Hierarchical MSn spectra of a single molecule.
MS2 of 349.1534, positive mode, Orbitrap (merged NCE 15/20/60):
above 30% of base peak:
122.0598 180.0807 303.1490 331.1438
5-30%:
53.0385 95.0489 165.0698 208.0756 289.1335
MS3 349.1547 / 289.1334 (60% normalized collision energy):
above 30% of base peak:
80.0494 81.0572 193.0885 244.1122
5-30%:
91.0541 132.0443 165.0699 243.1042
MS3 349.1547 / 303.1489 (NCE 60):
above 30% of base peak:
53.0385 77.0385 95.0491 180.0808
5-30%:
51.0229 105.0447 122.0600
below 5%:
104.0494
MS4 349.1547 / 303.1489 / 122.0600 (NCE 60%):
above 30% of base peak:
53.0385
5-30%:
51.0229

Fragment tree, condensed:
C21H21N2O3+, minus C2H4O2 gives C19H17N2O+
C21H21N2O3+, minus CH2O2 gives C20H19N2O+, minus C13H11N gives C7H8NO+
ADDUCT: [M+H]+
FORMULA: C21H20N2O3
SMILES: CC(=NNC(=O)C(O)(c1ccccc1)c1ccccc1)c1ccc(C)o1
